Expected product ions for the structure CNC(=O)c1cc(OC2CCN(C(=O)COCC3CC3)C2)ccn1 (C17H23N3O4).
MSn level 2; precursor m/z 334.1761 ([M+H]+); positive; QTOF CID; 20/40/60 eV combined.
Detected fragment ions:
70.0656 38 C4H8N+
84.0812 7 C5H10N+
94.0292 59 C5H4NO+
108.0447 13 C6H6NO+
122.0241 14 C6H4NO2+
128.0710 15 C6H10NO2+
135.0557 82 C7H7N2O+
153.0664 100 C7H9N2O2+
207.1132 23 C11H15N2O2+
262.1188 14 C13H16N3O3+
280.1296 98 C13H18N3O4+
334.1762 36 C17H24N3O4+
